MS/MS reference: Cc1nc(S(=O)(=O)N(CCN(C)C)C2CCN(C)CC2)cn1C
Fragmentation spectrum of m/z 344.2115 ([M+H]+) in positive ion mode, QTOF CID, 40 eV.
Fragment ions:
tall (over 30%) | 98.0969 [C6H12N+]
medium (5 to 30%) | 96.0818 [C6H10N+]; 72.0813 [C4H10N+]; 70.0659 [C4H8N+]
CCS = 180.2
